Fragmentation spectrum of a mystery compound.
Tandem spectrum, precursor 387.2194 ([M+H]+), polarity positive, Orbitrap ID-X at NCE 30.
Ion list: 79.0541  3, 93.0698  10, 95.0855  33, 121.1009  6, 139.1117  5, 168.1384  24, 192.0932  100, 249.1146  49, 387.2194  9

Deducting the [M+H]+ adduct from the precursor gives 387.2194 - 1.0073 = 386.2121 Da.
With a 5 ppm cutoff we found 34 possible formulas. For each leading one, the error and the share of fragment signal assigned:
C22H31N2O2P -0.5 ppm, 100%
C21H27FN4O2 +0.8 ppm, 100%
C23H31ClN2O -1.0 ppm, 100%
C24H26N4O +3.8 ppm, 100%
Both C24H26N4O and C21H27FN4O2 rationalize the MS/MS pattern to the same extent, and the correct formula is C21H27FN4O2 (+0.8 ppm, RDBE 10).
Reading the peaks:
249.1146 C12H14FN4O+, loss of C9H14O
192.0932 C10H11FN3+, loss of C11H17NO2
168.1384 C10H18NO+, loss of C11H10FN3O
139.1117 C9H15O+, loss of C12H13FN4O
121.1009 C9H13+, loss of C12H15FN4O2
95.0855 C7H11+, loss of C14H17FN4O2
93.0698 C7H9+, loss of C14H19FN4O2
79.0541 C6H7+, loss of C15H21FN4O2
Substructure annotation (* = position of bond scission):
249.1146 *NCC(=O)Nc1cc(C)nn1-c1ccc(F)cc1
192.0932 *Nc1cc(C)nn1-c1ccc(F)cc1
168.1384 *CNC1CCCC12CCOCC2
139.1117 *C1CCCC12CCOCC2
Final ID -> Cc1cc(NC(=O)CNC2CCCC23CCOCC3)n(-c2ccc(F)cc2)n1 | C21H27FN4O2
